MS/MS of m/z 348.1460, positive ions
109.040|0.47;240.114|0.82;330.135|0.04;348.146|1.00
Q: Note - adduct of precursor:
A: [M+H]+
Q: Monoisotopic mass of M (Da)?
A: 347.1382
Q: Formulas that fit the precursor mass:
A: C19H17N5O2 (+1.4 ppm), C16H18FN5O3 (-1.9 ppm), C14H17F4N5O (+5.2 ppm), C13H25ClF3N3S (-6.5 ppm); 63 CHNOPSFCl formulas within 10 ppm
Q: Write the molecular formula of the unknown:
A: C19H17N5O2
Q: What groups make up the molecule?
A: amide, benzene ring, pyridine, pyrazole
Q: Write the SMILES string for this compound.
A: Cc1cc(C(=O)Nc2ccc3c(c2)CCN3C(=O)c2cccnc2)[nH]n1
Q: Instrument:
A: Bruker timsTOF Pro 2
Q: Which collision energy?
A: 20 eV
Q: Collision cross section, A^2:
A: 179.8
